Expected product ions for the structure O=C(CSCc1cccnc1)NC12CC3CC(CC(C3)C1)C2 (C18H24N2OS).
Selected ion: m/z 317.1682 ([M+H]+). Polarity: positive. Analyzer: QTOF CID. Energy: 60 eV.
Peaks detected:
s >30%: 77.0388 [C6H5+], 79.0544 [C6H7+], 91.0543, 93.0701 [C7H9+], 107.0859 [C8H11+], 124.0220 [C6H6NS+], 135.1176 [C10H15+]. m 5-30%: 67.0543, 80.0495 [C5H6N+], 81.0699 [C6H9+], 93.0574 [C6H7N+], 105.0703.
CCS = 182.7
